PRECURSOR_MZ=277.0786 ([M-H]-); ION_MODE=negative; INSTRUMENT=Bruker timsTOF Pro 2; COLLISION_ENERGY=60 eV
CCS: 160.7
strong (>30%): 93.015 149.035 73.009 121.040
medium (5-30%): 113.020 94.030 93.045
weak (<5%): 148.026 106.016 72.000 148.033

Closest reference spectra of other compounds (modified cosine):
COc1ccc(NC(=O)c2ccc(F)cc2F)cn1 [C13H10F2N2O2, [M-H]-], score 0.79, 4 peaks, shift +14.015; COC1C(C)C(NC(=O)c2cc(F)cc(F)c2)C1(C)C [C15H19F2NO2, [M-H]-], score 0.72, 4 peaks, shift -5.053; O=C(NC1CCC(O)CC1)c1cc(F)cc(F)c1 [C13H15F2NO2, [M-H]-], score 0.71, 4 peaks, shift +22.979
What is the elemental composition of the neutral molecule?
C14H12F2N2O2
Q: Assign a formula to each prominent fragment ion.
149.035 C7H5N2O2-; 148.026 C7H4N2O2-; 121.040 C6H5N2O-; 113.020 C6H3F2-; 93.045 C5H5N2-; 93.015 C6H2F-; 73.009 C6H-; 72.000 C6-
Lost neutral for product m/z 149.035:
C7H6F2
Identity:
3,5-difluoro-N-(6-methoxy-2-methylpyridin-3-yl)benzamide
Annotated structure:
COc1ccc(NC(=O)c2cc(F)cc(F)c2)c(C)n1
